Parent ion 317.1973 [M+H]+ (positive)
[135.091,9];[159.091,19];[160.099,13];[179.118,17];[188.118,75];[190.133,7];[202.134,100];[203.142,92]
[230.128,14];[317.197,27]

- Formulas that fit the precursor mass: C17H24N4O2 (+0.3 ppm), C17H32OS2 (+1.8 ppm), C12H25ClN8 (+3.0 ppm), C14H25FN4O3 (-3.3 ppm); 12 CHNOPSFCl formulas within 5 ppm
- Based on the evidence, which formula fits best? C17H24N4O2
- Report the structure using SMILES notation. CN(CC(=O)N1CCOCC1)c1nc(C2CC2)nc2c1CCC2
- Instrument: Orbitrap ID-X
- Which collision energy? 60% (normalized)
